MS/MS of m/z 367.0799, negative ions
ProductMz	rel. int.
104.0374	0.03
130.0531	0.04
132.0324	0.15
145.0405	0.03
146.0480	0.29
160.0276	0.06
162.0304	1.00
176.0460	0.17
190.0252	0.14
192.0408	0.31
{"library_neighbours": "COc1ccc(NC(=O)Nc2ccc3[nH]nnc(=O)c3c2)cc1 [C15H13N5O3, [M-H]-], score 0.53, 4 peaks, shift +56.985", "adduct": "[M-H]-", "formula": "C16H12N6O5", "rdbe": "14", "class": "Benzimidazoles", "groups": "nitro, benzene ring, imidazole", "smiles": "O=[N+]([O-])c1ccc2nc(COCc3nc4ccc([N+](=O)[O-])cc4[nH]3)[nH]c2c1", "instrument": "Orbitrap ID-X", "collision_energy": "60% (normalized)"}
